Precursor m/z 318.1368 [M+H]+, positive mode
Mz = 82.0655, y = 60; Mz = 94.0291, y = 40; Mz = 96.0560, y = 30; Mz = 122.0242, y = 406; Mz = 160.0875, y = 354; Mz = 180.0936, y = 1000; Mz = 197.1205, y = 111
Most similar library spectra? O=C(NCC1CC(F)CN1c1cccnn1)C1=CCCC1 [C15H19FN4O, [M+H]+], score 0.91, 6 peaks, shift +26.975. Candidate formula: C15H16FN5O2. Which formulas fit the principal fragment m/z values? 197.1205 C9H14FN4+, 180.0936 C9H11FN3+, 122.0242 C6H4NO2+. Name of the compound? N-{[(2S,4S)-4-fluoro-1-(pyridazin-3-yl)pyrrolidin-2-yl]methyl}-6-hydroxypyridine-3-carboxamide. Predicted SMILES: c1(N2CC(F)CC2CNC(=O)c2ccc(O)nc2)cccnn1. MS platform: Bruker timsTOF Pro 2. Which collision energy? 40 eV. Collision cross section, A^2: 173.3.
